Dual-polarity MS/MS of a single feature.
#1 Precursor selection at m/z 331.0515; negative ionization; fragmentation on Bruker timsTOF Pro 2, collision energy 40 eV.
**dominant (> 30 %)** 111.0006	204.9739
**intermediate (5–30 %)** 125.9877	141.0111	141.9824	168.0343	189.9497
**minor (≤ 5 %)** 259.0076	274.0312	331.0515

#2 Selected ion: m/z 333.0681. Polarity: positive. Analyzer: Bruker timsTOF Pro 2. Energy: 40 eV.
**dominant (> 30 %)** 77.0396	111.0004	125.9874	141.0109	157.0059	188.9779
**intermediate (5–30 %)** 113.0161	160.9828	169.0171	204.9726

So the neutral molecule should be 332.0588 from 331.0515 as [M-H]-; 332.0608 from 333.0681 as [M+H]+.
Q: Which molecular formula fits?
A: C13H17ClN2O4S
Q: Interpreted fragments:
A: from the [M+H]+ precursor, 188.9779 C7H6ClO2S+, 157.0059 C5H5N2O2S+, 141.0109 C7H6ClO+, 111.0004 C6H4Cl+, 77.0396 C6H5+
Q: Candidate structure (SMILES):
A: COc1ccc(S(=O)(=O)NC2C(=O)NCC2(C)C)cc1Cl
